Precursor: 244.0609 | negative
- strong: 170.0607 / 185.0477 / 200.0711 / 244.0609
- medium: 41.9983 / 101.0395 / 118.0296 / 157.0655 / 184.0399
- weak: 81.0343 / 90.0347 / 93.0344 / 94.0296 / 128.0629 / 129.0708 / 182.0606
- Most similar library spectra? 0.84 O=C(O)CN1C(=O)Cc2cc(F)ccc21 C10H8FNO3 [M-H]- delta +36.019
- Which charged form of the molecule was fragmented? [M-H]-
- If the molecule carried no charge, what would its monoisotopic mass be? 245.0688
- What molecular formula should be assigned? C13H11NO4
- Ion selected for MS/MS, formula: C13H10NO4-
- Molecular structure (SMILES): COc1ccccc1-c1ccc(C(=O)O)c(=O)[nH]1
- Compound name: 6-(2-methoxyphenyl)-2-oxo-1,2-dihydropyridine-3-carboxylic acid
- Instrument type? Orbitrap ID-X, MSn scans merged into one pseudo-MS2
- Which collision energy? merged NCE 20/30/40/60
